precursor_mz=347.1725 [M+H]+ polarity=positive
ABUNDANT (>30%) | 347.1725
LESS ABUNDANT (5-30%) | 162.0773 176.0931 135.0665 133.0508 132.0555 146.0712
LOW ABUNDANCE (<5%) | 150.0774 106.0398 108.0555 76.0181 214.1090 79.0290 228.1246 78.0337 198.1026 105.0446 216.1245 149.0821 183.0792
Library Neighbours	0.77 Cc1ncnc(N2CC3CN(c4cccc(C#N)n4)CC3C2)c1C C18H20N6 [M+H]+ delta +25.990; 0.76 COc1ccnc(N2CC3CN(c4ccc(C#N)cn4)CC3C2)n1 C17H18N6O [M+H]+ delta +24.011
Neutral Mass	346.1654
Formula	C18H18N8
Precursor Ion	C18H19N8+
Smiles	Cn1cnc2c(N3CC4CN(c5ncccc5C#N)CC4C3)ncnc21
Instrument	Orbitrap ID-X, MSn scans merged into one pseudo-MS2
Collision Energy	NCE 20/40/60 merged
